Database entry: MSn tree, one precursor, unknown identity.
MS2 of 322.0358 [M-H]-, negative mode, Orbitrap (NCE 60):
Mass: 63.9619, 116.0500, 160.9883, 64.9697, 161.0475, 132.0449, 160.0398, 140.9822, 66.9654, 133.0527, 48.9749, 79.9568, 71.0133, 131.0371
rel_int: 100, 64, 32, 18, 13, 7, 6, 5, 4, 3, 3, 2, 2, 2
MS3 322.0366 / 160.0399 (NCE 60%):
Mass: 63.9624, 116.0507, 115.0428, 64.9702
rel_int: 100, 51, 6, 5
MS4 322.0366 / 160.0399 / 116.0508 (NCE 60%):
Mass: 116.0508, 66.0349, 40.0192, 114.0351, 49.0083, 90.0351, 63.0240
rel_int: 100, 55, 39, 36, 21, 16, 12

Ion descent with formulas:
C12H11F3NO4S-, minus C3H5F3O2S gives C9H6NO2-, minus CO2 gives C8H6N-
1. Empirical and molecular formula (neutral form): C12H12F3NO4S
2. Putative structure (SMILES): O=C(O)c1ccc2c(c1)CCN2S(=O)(=O)CCC(F)(F)F
